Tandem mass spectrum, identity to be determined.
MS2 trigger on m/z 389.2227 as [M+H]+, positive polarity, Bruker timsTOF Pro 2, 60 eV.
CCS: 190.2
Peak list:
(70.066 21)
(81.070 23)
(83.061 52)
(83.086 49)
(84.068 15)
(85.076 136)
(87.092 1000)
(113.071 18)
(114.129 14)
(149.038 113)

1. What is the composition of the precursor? C17H33N4O4S+
2. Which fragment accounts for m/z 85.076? C4H9N2+
3. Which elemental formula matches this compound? C17H32N4O4S
4. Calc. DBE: 4
5. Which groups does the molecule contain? sulfonamide, urea, piperazine
6. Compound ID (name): 4-[cyclohexyl(methyl)sulfamoyl]-N-(oxan-4-yl)piperazine-1-carboxamide
7. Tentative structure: CN(C1CCCCC1)S(=O)(=O)N1CCN(C(=O)NC2CCOCC2)CC1
